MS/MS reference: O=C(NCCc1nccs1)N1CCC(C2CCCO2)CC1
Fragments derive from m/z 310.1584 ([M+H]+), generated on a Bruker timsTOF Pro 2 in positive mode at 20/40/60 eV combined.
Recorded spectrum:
strong (>30%): 112.022 [C5H6NS+] 155.028 [C6H7N2OS+] 156.139 [C9H18NO+]
medium (5-30%): 138.128 [C9H16N+] 182.118 [C10H16NO2+] 310.159 [C15H24N3O2S+]
weak (<5%): 71.050 [C4H7O+] 99.014 [C4H5NS+]
CCS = 176.8
